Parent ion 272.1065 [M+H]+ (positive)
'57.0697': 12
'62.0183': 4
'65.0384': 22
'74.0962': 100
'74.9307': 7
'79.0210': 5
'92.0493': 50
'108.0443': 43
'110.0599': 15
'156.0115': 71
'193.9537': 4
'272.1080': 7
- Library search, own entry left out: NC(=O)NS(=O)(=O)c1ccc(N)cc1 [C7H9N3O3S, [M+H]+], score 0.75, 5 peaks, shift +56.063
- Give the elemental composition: C11H17N3O3S
- Structural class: Benzenoids > Benzene and substituted derivatives > Benzenesulfonamides
- What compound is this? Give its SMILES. CCCCNC(=O)NS(=O)(=O)c1ccc(N)cc1
- Exam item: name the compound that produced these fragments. Carbutamide
- Instrument: Orbitrap ID-X
- Collision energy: merged NCE 15/20/60
